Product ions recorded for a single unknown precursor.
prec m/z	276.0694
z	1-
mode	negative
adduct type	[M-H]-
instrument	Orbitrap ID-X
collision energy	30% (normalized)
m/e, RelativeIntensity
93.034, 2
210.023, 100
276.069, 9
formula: C14H15NO3S
smiles: O=C(NS(=O)(=O)c1ccccc1)C1CC2C=CC1C2
